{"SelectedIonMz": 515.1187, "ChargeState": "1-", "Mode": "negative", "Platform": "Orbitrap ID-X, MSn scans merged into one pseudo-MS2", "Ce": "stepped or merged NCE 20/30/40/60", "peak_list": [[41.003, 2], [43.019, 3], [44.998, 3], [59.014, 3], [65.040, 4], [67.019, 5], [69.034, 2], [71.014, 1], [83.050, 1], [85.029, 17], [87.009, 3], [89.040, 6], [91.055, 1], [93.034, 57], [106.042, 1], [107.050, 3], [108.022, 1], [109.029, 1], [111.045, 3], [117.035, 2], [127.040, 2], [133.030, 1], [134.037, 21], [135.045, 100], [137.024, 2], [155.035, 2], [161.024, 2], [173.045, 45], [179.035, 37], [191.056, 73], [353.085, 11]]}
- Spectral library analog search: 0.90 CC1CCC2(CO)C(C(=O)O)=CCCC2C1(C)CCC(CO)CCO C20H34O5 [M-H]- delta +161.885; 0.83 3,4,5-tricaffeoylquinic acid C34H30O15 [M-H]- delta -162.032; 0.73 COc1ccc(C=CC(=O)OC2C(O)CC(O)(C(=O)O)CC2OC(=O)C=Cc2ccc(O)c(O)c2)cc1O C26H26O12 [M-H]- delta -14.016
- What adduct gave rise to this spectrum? [M-H]-
- Elemental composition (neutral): C25H24O12
- Biosynthetic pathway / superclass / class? Shikimates and Phenylpropanoids; Phenylpropanoids (C6-C3)
- Which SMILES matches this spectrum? O=C(C=Cc1ccc(O)c(O)c1)OC1CC(O)(C(=O)O)CC(O)C1OC(=O)C=Cc1ccc(O)c(O)c1
- Occurs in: Ipomoea batatas, Cynara cardunculus, Coffea canephora, Coffea arabica, among others
